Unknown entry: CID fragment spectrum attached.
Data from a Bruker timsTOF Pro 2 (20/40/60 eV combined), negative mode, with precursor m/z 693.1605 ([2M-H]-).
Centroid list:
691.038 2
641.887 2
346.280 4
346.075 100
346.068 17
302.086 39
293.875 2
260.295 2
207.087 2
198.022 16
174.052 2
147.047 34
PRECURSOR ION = C34H33N2O10S2-
FORMULA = C17H17NO5S
SMILES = O=C(O)c1ccccc1CCNS(=O)(=O)c1ccc2c(c1)CCO2
NAME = 2-[2-(2,3-dihydro-1-benzofuran-5-sulfonamido)ethyl]benzoic acid
